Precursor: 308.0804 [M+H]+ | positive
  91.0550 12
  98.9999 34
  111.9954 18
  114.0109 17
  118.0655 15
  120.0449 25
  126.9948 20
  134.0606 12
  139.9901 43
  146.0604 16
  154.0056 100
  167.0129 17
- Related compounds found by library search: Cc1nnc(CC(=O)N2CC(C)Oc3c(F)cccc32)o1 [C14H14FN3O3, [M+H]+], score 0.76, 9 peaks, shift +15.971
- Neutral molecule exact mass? 307.0724
- Assigned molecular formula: C14H14ClN3O3
- Ion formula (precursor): C14H15ClN3O3+
- Peak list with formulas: 154.0056 C7H5ClNO+, 139.9901 C6H3ClNO+, 98.9999 C5H4Cl+
- What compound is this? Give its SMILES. c12cccc(Cl)c1OC(C)CN2C(=O)Cc1nnc(C)o1
- Instrument: Bruker timsTOF Pro 2
- Collision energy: 60 eV
- Collision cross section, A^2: 171.2
